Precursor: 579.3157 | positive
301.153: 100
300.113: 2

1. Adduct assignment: [2M+Na]+
2. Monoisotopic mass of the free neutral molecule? 278.1630
3. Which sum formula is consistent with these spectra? C15H22N2O3
4. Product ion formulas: 301.153 C15H22N2NaO3+
5. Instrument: Bruker timsTOF Pro 2
6. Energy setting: 20/40/60 eV combined
7. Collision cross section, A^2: 242.4
